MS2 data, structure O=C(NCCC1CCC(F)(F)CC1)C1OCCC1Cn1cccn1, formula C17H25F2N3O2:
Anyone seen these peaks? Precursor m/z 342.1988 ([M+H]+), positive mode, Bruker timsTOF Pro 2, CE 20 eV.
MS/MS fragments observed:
274.1622  1000 [C14H22F2NO2+]
342.1993  642 [C17H26F2N3O2+]
179.0823  176 [C9H11N2O2+]
151.0873  110
254.1559  27 [C14H21FNO2+]
83.0499  25 [C5H7O+]
322.1935  20 [C17H25FN3O2+]
